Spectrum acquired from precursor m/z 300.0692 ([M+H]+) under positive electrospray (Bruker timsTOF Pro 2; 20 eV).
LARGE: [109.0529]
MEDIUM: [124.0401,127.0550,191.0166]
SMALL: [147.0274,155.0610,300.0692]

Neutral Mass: 299.0616
Candidate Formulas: C16H13NO3S (+1.0 ppm), C9H13N7OS2 (-1.3 ppm), C10H19Cl2N3OS (-2.2 ppm); 47 CHNOPSFCl formulas within 10 ppm
Formula: C16H13NO3S
Fragments: 191.0166 C10H7O2S+, 127.0550 C10H7+, 109.0529 C6H7NO+
Smiles: O=S(=O)(Nc1cccc(O)c1)c1ccc2ccccc2c1
